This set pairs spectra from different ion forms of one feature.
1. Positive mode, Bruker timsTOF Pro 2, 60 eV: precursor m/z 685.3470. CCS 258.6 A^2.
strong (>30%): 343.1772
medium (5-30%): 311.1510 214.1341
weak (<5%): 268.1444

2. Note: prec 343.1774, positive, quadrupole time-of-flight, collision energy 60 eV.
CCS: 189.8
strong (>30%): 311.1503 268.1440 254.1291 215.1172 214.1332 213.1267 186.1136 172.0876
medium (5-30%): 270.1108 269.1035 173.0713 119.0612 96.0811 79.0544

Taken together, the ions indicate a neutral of 342.1699 from 685.3470 as [2M+H]+, 342.1701 from 343.1774 as [M+H]+.
Q: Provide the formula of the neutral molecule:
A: C18H22N4O3
Q: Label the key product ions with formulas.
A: from the [M+H]+ precursor, 311.1503 C17H19N4O2+; 268.1440 C16H18N3O+; 254.1291 C15H16N3O+; 214.1332 C13H16N3+; 172.0876 C10H10N3+
Q: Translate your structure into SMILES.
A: COC(=O)NCCC(=O)Nc1ccc(-c2ncc3n2CCCC3)cc1
